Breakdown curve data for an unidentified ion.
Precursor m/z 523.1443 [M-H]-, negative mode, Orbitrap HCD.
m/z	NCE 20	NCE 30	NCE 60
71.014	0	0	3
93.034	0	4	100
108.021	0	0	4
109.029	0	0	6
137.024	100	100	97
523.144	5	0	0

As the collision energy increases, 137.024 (C7H5O3-) gives way to 93.034 (C6H5O-) as the dominant ion.
Major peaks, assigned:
137.024 C7H5O3-; 93.034 C6H5O-
Based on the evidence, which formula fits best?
C24H28O13
Q: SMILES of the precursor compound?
O=C(OCC1(O)COC(OC2C(Oc3ccc(O)cc3)OC(CO)C(O)C2O)C1O)c1ccc(O)cc1
